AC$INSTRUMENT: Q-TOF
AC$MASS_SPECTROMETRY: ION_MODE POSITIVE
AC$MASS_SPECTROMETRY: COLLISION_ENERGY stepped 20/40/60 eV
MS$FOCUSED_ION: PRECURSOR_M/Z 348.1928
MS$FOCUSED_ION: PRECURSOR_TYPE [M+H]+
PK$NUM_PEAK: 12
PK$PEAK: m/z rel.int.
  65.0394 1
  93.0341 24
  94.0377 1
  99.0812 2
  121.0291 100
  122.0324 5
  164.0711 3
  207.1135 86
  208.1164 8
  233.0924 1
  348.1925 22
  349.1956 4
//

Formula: C18H25N3O4
Smiles: CC(NC(=O)N1CCN(C(=O)c2cccc(O)c2)CC1)C1CCCO1
